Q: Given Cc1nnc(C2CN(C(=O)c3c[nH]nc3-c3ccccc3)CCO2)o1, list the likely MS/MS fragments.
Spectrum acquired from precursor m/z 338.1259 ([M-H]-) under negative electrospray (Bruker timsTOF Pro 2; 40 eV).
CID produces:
84.0444;6 = C4H6NO-
111.0556;2 = C5H7N2O-
114.0469;4
142.0534;5 = C9H6N2-
143.0611;20 = C9H7N2-
168.0567;5 = C10H6N3-
169.0404;2 = C10H5N2O-
170.0482;7 = C8H4N5-
171.0553;4 = C10H7N2O-
182.0728;9 = C11H8N3-
198.0672;4 = C11H8N3O-
212.0836;3 = C12H10N3O-
226.0971;4 = C13H12N3O-
254.0937;31 = C14H12N3O2-
281.1043;100 = C15H13N4O2-
338.1254;21 = C17H16N5O3-
Ion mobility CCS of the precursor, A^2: 190.0
